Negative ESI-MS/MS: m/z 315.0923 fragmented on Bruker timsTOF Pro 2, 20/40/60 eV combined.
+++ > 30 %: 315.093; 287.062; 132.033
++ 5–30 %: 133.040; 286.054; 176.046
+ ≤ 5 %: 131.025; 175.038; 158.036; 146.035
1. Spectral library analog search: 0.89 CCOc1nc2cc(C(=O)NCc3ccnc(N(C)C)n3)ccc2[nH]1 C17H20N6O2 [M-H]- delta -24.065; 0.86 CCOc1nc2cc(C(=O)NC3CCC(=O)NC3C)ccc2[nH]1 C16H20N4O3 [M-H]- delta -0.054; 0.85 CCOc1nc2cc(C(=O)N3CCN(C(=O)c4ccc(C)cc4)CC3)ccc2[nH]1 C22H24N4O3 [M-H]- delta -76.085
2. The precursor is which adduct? [M-H]-
3. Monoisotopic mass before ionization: 316.0994
4. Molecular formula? C15H16N4O2S
5. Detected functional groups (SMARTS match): amide, benzene ring, imidazole, thiazole
6. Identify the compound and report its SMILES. O(CC)c1nc2cc(C(=O)NCc3cnc(C)s3)ccc2[nH]1
